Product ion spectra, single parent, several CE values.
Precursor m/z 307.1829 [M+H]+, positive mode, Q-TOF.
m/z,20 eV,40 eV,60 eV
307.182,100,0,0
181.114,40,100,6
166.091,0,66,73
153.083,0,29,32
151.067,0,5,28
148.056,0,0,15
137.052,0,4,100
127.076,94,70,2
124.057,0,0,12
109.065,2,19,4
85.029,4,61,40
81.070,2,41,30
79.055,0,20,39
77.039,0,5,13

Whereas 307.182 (C17H24FN2O2+) is the most intense fragment under gentle conditions, 137.052 (C7H6FN2+) prevails under harsh ones.
FRAGMENTS	181.114 C10H14FN2+; 166.091 C9H11FN2+; 153.083 C8H10FN2+; 151.067 C8H8FN2+; 148.056 C9H7FN+; 137.052 C7H6FN2+; 127.076 C7H11O2+; 124.057 C7H7FN+
FORMULA	C17H23FN2O2
SMILES	CN1CCCN(C(=O)CCC2CCCO2)c2cc(F)ccc21
